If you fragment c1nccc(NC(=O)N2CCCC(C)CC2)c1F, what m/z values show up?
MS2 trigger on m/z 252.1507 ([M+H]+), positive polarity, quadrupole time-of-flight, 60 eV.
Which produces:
MZ;abundance [%];label
139.0309;100;C6H4FN2O+
84.0811;16;C5H10N+
96.0250;14;C5H3FN+
84.0248;13;
98.0970;11;C6H12N+
119.0246;6;C6H3N2O+
91.0294;6;C5H3N2+
114.0352;6;
CCS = 160.5
